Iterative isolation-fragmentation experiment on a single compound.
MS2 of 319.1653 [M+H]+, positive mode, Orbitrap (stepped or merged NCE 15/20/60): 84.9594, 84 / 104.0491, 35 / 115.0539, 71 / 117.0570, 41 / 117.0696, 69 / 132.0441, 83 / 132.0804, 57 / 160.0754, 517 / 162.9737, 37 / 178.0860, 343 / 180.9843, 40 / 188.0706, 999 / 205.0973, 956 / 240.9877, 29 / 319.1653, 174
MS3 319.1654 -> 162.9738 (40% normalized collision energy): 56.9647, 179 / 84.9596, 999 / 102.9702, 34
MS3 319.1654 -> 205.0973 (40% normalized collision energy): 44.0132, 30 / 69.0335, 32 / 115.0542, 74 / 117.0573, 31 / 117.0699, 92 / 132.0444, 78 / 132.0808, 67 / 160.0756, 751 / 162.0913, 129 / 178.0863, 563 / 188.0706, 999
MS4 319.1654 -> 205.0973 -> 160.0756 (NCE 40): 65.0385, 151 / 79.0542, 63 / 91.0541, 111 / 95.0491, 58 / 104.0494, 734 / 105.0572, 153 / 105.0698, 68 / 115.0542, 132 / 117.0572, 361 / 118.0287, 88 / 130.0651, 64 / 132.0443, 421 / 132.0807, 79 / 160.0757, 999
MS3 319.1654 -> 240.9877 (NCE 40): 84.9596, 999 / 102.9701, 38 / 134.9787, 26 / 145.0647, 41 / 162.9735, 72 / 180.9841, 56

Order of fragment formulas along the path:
C17H23N2O4+ -(C6H10O2)-> C11H13N2O2+ -(CH3NO)-> C10H10NO+
{"formula": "C17H22N2O4", "smiles": "O=C(NC1(CO)CCOCC1)c1cccc(N2CCCC2=O)c1"}
